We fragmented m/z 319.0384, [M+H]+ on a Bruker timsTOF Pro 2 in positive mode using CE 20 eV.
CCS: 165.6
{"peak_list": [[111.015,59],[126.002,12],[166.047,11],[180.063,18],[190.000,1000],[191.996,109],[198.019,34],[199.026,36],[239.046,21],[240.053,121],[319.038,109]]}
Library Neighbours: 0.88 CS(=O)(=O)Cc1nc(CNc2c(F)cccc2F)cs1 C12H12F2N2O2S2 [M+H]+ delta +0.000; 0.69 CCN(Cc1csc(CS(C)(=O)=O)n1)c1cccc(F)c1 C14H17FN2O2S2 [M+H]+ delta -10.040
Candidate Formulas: C12H12F2N2O2S2 (+0.9 ppm), C8H8F5N4O2P (+2.0 ppm), C10H13ClF2O7 (-2.1 ppm), C10H4ClFN10 (+5.7 ppm), C10HF3N10 (-8.3 ppm); 94 CHNOPSFCl formulas within 10 ppm
Formula: C12H12F2N2O2S2
Fragments: 240.053 C11H10F2N2S+; 190.000 C6H8NO2S2+
Smiles: CS(=O)(=O)Cc1nc(CNc2ccc(F)c(F)c2)cs1
Name: 3,4-difluoro-N-{[2-(methanesulfonylmethyl)-1,3-thiazol-4-yl]methyl}aniline
